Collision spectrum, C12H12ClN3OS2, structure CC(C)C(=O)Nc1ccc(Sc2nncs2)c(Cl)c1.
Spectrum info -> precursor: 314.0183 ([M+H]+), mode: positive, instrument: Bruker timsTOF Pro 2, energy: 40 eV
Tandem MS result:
S (above 30% of base peak) | 127.0189; 157.9832 [C6H5ClNS+]
M (5-30%) | 208.0005 [C8H6N3S2+]; 180.9894; 243.9771 [C8H7ClN3S2+]; 278.0424 [C12H12N3OS2+]; 123.0142 [C6H5NS+]
W (below 5%) | 210.9972 [C10H8ClOS+]
CCS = 173.4
